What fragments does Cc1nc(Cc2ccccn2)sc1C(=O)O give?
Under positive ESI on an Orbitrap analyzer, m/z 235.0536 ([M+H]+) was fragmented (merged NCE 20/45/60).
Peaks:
x: [44.979, 65.038, 92.049, 110.060, 118.052, 191.064, 235.053]
rel_int: [66, 91, 79, 230, 68, 126, 999]
